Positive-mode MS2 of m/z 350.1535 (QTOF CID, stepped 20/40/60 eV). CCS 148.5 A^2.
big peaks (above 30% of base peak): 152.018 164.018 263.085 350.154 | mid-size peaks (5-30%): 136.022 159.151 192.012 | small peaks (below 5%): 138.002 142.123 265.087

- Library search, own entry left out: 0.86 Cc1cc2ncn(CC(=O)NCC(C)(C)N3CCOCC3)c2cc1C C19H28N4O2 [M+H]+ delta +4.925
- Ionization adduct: [M+H]+
- Candidate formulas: C17H23N3O3S (+0.6 ppm), C15H22F3N3OS (+7.6 ppm), C13H19N9OS (+8.3 ppm); 60 CHNOPSFCl formulas within 10 ppm
- What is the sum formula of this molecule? C17H23N3O3S
- Which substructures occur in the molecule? amide; tertiary amine; pyridine; morpholine; thiophene
- Name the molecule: N-[2-methyl-2-(morpholin-4-yl)propyl]-2-{7-oxo-4H,7H-thieno[3,2-b]pyridin-4-yl}acetamide
- Translate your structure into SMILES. CC(C)(CNC(=O)Cn1ccc(=O)c2sccc21)N1CCOCC1
